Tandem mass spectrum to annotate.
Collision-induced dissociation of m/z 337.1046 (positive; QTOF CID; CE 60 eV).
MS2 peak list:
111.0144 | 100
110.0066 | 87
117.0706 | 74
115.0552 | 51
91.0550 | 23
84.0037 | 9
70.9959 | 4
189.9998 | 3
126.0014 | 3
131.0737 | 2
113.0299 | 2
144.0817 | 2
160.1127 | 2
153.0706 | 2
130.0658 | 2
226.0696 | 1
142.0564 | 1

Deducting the [M+H]+ adduct from the precursor gives 337.1046 - 1.0073 = 336.0973 Da.
Taking C16H20N2O2S2 from the 90 candidates at 10 ppm (+2.1 ppm error, RDBE 8).
Given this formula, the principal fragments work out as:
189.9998 C6H8NO2S2+, loss of C10H13N
117.0706 C9H9+, loss of C7H12N2O2S2
115.0552 C9H7+, loss of C7H14N2O2S2
111.0144 C5H5NS+, loss of C11H16NO2S
110.0066 C5H4NS+, loss of C11H17NO2S
91.0550 C7H7+, loss of C9H14N2O2S2; benzyl/tropylium
Annotation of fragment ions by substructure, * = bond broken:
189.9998 *Cc1csc(CS(C)(=O)=O)n1
117.0706 *C1Cc2ccccc2C1
115.0552 *C1Cc2ccccc2C1
111.0144 *Cc1csc(C*)n1
The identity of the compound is CN(Cc1csc(CS(C)(=O)=O)n1)C1Cc2ccccc2C1, formula C16H20N2O2S2.
